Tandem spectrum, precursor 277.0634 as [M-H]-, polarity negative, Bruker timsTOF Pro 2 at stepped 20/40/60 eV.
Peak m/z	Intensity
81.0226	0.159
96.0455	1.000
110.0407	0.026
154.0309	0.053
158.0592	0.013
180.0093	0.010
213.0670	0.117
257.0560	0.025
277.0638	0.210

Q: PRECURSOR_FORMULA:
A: C13H10FN2O4-
Q: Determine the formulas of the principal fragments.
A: 213.0670 C12H9N2O2-, 154.0309 C7H5FNO2-, 96.0455 C5H6NO-
Q: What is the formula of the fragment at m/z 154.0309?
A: C7H5FNO2-
Q: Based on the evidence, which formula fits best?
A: C13H11FN2O4
Q: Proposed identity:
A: 4-fluoro-3-[2-(5-methyl-1,2-oxazol-3-yl)acetamido]benzoic acid
Q: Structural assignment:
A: Cc1cc(CC(=O)Nc2cc(C(=O)O)ccc2F)no1
